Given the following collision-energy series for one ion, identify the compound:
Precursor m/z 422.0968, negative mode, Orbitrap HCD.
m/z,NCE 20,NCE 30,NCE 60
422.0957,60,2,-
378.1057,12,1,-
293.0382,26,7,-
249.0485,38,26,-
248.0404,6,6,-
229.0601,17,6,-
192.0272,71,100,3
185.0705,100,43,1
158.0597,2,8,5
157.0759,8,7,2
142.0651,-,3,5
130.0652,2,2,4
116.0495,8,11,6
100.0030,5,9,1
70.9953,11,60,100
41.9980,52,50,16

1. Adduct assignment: [M-H]-
2. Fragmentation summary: 378.1057 C21H17FN3OS-, 229.0601 C12H9N2O3-, 192.0272 C10H7FNS-, 185.0705 C11H9N2O-, 116.0495 C8H6N-, 41.9980 CNO-
3. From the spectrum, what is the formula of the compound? C22H18FN3O3S
4. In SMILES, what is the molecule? Cc1nc(-c2ccccc2F)sc1C(=O)NC(Cc1c[nH]c2ccccc12)C(=O)O
